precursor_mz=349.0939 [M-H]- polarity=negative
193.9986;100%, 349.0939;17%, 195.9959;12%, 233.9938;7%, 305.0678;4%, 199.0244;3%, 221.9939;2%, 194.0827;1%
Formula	C15H18ClF3N2O2
Smiles	CC1CN(CC(=O)Nc2ccc(Cl)c(C(F)(F)F)c2)CC(C)O1
Instrument	Bruker timsTOF Pro 2
Collision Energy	40 eV
Ccs	180.9
